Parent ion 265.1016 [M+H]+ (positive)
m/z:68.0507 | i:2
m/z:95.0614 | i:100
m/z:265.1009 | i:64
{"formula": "C13H16N2O2S", "smiles": "Cc1ccc(S(=O)(=O)CCc2cn[nH]c2)cc1C", "instrument": "Bruker timsTOF Pro 2", "collision_energy": "stepped 20/40/60 eV"}
